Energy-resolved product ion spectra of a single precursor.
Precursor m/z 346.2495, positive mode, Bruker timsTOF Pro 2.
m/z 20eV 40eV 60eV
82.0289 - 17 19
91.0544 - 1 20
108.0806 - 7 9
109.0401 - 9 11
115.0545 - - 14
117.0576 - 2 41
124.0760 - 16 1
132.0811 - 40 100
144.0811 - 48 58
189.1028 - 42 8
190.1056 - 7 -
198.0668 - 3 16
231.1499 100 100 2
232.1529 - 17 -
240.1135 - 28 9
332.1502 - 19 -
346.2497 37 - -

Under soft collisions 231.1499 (C14H19N2O+) leads; under hard collisions 132.0811 (C9H10N+) leads.
Fragmented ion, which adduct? [M+H]+. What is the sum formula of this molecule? C20H31N3O2. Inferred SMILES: C1CN(C(C)C)C(=O)C1Nc1ccccc1CN1CCC(CO)CC1.
